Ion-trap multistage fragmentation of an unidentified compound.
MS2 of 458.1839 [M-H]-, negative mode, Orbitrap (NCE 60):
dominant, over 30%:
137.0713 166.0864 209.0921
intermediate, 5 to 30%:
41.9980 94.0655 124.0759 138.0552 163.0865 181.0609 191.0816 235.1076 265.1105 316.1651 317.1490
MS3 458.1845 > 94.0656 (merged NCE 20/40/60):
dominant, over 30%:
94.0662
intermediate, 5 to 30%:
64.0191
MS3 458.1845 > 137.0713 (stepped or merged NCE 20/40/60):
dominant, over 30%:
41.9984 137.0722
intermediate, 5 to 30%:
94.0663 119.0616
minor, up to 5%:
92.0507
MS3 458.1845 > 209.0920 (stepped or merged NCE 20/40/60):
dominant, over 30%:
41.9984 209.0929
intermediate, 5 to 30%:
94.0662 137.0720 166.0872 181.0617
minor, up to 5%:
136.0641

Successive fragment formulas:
C24H29ClN3O4- -(C18H21ClN2O4)-> C6H8N-
C24H29ClN3O4- -(C17H20ClNO3)-> C7H9N2O-
C24H29ClN3O4- -(C14H16ClNO)-> C10H13N2O3-
formula	C24H30ClN3O4
smiles	CCOC(=O)c1c(C)[nH]c(C(=O)N2CCC(CC(=O)NCc3ccccc3Cl)CC2)c1C
